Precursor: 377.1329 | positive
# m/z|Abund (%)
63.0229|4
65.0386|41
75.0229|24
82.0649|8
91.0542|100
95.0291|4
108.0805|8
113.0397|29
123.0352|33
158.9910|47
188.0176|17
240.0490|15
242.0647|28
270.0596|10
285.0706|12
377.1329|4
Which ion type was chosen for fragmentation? [M+H]+
Which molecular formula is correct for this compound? C19H21FN2O3S
Degrees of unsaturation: 10
Proposed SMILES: O=C(NCc1ccccc1)C1CCN(S(=O)(=O)c2ccccc2F)CC1
Instrument: Orbitrap ID-X, MSn scans merged into one pseudo-MS2
CE: NCE 20/30/40/60 merged
